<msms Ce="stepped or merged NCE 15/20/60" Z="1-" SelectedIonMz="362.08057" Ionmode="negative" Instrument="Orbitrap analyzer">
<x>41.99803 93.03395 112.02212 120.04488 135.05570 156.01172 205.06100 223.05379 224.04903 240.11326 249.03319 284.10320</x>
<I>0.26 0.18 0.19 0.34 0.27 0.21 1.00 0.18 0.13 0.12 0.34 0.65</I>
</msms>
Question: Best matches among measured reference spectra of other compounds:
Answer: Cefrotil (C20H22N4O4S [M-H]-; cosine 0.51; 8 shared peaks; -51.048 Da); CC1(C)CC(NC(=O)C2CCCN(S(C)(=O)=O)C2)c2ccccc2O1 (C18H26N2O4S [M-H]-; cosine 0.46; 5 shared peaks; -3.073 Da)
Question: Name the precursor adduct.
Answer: [M-H]-
Question: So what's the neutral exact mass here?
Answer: 363.0889
Question: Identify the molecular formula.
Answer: C16H17N3O5S
Question: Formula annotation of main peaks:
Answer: 284.10320 C15H14N3O3-; 249.03319 C11H9N2O3S-; 205.06100 C10H9N2O3-; 156.01172 C6H6NO2S-; 135.05570 C7H7N2O-; 120.04488 C7H6NO-; 112.02212 C5H6NS-; 41.99803 CNO-
Question: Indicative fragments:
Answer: 41.99803 = cyanate
Question: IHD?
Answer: 10
Question: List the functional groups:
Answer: carboxylic acid, amide, lactam, phenol, primary amine, thioether, benzene ring
Question: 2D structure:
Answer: CC1=C(C(=O)O)N2C(=O)C(NC(=O)C(N)c3ccc(O)cc3)C2SC1
Question: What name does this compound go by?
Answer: cefadroxil
